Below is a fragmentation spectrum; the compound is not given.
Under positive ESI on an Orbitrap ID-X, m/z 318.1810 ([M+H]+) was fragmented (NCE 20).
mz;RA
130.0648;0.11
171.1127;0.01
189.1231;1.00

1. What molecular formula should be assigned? C17H23N3O3
2. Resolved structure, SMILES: COCC(=O)NC1CC(CO)N(Cc2c[nH]c3ccccc23)C1
